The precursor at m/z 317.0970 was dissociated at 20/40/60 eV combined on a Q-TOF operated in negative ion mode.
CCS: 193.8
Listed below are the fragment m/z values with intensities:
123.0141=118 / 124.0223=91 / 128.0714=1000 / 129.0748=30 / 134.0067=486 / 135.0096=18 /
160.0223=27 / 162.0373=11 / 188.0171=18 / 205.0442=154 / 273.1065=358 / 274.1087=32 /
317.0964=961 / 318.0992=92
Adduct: [M-H]-
Formula: C16H18N2O3S
Smiles: CC1(C(=O)O)CCN(C(=O)CCc2nc3ccccc3s2)C1
Name: 1-[3-(1,3-benzothiazol-2-yl)propanoyl]-3-methylpyrrolidine-3-carboxylic acid
